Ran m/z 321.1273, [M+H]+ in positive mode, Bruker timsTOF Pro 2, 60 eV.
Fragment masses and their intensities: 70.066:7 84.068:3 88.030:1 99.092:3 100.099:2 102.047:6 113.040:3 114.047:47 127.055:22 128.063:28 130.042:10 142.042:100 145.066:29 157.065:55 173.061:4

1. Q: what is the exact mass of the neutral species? 320.1195
2. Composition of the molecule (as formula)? C16H20N2O3S
3. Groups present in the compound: methoxy; tertiary amine; sulfonamide; benzene ring; piperazine
4. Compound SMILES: COc1ccc2cc(S(=O)(=O)N3CCN(C)CC3)ccc2c1
